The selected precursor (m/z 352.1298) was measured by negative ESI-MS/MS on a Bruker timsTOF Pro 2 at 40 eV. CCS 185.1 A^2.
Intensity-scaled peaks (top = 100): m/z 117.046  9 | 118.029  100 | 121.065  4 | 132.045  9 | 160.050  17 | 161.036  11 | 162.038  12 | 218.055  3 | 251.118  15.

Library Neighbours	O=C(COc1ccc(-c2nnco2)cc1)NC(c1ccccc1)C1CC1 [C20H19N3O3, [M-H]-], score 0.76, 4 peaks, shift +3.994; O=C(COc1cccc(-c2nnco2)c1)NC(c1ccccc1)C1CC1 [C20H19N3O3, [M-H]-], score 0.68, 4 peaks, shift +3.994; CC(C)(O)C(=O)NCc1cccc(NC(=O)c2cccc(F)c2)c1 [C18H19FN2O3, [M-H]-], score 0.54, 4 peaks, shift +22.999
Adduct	[M-H]-
Formula	C19H19N3O4
Fragments	161.036 C8H5N2O2-; 132.045 C8H6NO-; 121.065 C8H9O-; 118.029 C7H4NO-; 117.046 C7H5N2-
Smiles	COc1ccc(CCNC(=O)COc2ccc(-c3nnco3)cc2)cc1
